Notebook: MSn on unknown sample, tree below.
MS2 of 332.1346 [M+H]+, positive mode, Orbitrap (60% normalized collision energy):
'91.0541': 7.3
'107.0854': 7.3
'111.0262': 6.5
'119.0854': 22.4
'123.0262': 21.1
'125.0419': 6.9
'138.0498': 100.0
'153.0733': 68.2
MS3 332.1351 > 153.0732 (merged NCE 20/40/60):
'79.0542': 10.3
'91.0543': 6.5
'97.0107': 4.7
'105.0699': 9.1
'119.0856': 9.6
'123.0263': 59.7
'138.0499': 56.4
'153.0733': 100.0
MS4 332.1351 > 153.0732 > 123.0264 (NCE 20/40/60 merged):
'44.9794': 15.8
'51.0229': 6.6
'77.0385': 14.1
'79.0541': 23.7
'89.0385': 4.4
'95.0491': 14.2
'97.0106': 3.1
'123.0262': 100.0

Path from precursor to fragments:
C15H26NO3S2+ -(C6H13NO3S)-> C9H13S+ -(C2H6)-> C7H7S+
Empirical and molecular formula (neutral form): C15H25NO3S2
Structure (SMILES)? CC(C)(C)c1ccc(CNCC2(O)CCS(=O)(=O)CC2)s1
